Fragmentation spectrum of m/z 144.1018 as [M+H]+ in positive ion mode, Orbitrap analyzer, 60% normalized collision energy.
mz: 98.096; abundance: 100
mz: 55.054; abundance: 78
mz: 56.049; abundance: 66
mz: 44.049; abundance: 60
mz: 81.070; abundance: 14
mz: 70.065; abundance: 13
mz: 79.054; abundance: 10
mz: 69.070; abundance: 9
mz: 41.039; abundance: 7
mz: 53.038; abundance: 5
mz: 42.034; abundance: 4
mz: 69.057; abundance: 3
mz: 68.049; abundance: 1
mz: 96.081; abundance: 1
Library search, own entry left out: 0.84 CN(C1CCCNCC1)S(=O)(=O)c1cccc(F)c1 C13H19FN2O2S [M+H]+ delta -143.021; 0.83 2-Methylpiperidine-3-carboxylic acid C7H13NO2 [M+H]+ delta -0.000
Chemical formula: C7H13NO2
Fragment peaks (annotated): 98.096 C6H12N+, 56.049 C3H6N+, 55.054 C4H7+
Class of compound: Organic acids and derivatives > Carboxylic acids and derivatives
Functional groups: carboxylic acid, secondary amine
Which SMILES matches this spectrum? C(=O)(O)C1CCCCCN1
Name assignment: azepane-2-carboxylic acid
